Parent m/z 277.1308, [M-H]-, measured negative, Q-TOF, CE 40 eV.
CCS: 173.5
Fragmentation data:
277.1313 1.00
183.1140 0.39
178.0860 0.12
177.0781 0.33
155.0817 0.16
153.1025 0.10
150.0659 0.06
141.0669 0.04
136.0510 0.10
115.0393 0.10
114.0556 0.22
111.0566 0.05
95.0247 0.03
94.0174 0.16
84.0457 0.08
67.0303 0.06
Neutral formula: C13H18N4O3
Translate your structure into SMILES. O=C(c1cn[nH]c1)N1CCN(C(=O)C2CCCO2)CC1
